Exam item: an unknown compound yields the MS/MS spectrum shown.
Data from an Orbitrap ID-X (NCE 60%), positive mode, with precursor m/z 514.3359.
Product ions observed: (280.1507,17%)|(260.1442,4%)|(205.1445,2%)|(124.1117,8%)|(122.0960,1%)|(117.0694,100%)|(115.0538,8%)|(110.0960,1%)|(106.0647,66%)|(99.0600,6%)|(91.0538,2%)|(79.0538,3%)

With [M+H]+ as the ion type, we get M = 514.3359 - 1.0073 = 513.3286.
Of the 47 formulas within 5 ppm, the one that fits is C29H41F2N5O (+1.4 ppm, RDBE 11).
Sub-formulas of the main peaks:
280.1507 C16H20F2NO+, loss of C13H22N4
260.1442 C16H19FNO+, loss of C13H23FN4
124.1117 C8H14N+, loss of C21H28F2N4O
117.0694 C9H9+, loss of C20H33F2N5O
115.0538 C9H7+, loss of C20H35F2N5O
106.0647 C7H8N+, loss of C22H34F2N4O
99.0600 C6H8F+, loss of C23H34FN5O
Fragment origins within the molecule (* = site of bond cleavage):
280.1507 *CCC(NC(=O)C1CCC(F)(F)CC1)c1ccccc1
124.1117 *CN1C2CCC1CC(*)C2
117.0694 *CCC(*)c1ccccc1
115.0538 *CCC(*)c1ccccc1
Chemical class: Alkaloids and derivatives / Tropane alkaloids
Conclusion: Maraviroc, C29H41F2N5O, Cc1nnc(C(C)C)n1C1CC2CCC(C1)N2CCC(NC(=O)C1CCC(F)(F)CC1)c1ccccc1.
